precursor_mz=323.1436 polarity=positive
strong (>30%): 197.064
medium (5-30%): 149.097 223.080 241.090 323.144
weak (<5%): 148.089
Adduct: [M+H]+
Neutral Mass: 322.1351
Candidate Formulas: C13H23FN2O4S (+0.2 ppm), C14H27O4PS (-1.4 ppm), C16H22N2O3S (+3.8 ppm); 45 CHNOPSFCl formulas within 10 ppm
Formula: C16H22N2O3S
Rdbe: 7
Smiles: CCOc1ccc(S(=O)(=O)n2ccc(C)n2)cc1C(C)(C)C
Instrument: Bruker timsTOF Pro 2
Collision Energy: 20 eV
Ccs: 175.5
